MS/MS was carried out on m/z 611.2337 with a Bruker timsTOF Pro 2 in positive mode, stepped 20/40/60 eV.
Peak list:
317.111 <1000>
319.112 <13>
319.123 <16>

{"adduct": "[2M+Na]+", "neutral_mass": "294.1216", "formula": "C14H18N2O5", "fragments": "317.111 C14H18N2NaO5+"}
